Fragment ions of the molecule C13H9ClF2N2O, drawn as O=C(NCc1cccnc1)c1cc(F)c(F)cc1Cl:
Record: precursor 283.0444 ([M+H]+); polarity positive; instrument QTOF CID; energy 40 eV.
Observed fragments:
92.050|32;
107.061|5;
146.981|11;
174.976|100;
203.055|4;
230.065|8;
283.045|6
